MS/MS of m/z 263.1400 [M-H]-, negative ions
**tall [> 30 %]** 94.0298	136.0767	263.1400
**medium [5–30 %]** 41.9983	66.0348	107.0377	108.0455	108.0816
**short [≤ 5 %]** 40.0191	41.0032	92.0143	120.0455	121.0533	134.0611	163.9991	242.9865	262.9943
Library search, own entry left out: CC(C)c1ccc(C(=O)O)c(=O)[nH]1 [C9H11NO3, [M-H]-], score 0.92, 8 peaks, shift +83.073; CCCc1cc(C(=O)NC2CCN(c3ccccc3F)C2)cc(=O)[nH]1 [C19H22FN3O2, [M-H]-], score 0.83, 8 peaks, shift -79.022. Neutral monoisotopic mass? 264.1474. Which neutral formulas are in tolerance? C12H22F2N2S (+0.4 ppm), C14H20N2O3 (-0.4 ppm), C9H21ClN6O (+2.8 ppm), C7H20N8OS (-3.0 ppm), C8H21N6O2P (+3.5 ppm); 6 CHNOPSFCl formulas within 5 ppm. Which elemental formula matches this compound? C14H20N2O3. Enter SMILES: CC(C)c1cc(C(=O)NC2(C)CCOC2)cc(=O)[nH]1. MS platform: Orbitrap ID-X, MSn scans merged into one pseudo-MS2. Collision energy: NCE 20/40/45/60 merged.
